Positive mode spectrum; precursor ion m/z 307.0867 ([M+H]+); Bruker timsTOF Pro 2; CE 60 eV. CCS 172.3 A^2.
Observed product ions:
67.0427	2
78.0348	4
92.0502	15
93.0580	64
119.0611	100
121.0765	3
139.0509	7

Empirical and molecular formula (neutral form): C13H14N4O3S
Structure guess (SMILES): Cn1cc(S(=O)(=O)N2CCc3cnccc32)cc1C(N)=O
